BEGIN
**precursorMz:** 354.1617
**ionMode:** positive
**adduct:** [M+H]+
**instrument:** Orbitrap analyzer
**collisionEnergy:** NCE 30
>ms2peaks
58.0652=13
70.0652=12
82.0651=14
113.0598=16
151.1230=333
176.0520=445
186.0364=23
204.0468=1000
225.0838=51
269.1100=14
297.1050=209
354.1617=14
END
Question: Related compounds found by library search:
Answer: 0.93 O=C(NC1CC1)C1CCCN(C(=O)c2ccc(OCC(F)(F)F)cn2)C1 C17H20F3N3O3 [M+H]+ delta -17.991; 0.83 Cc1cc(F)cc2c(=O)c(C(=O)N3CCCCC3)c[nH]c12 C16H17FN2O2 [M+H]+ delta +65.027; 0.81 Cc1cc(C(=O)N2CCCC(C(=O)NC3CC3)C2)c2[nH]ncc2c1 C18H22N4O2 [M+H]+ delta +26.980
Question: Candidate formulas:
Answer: C17H21F2N3O3 (-1.9 ppm), C9H23ClF3N7O2 (-2.7 ppm), C20H23N3OS (-5.0 ppm); 29 CHNOPSFCl formulas within 5 ppm
Question: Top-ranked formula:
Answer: C17H21F2N3O3
Question: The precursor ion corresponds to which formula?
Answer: C17H22F2N3O3+
Question: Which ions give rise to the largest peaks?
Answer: 297.1050 C14H15F2N2O3+, 225.0838 C11H11F2N2O+, 151.1230 C9H15N2+
Question: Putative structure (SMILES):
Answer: O=C(NC1CC1)C1CCCN(C(=O)c2cccc(OCC(F)F)n2)C1
